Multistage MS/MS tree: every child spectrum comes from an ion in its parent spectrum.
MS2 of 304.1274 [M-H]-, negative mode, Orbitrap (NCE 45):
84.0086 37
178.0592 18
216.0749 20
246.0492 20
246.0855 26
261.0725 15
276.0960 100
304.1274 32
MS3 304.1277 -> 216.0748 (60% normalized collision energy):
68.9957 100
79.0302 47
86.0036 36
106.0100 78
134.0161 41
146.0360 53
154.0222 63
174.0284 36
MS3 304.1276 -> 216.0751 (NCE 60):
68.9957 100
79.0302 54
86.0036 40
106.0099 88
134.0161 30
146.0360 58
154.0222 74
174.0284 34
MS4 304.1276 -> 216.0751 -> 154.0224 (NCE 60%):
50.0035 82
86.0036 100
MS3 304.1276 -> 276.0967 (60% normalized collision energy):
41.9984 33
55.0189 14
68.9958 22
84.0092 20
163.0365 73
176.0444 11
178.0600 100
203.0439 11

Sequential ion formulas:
C13H17F3N3O2- -(C4H8O2)-> C9H9F3N3-
C13H17F3N3O2- -(C4H8O2)-> C9H9F3N3-
C13H17F3N3O2- -(C2H4)-> C11H13F3N3O2-
formula	C13H18F3N3O2
smiles	Cn1nc(C(F)(F)F)c(C)c1NC(=O)C1(COC)CCC1
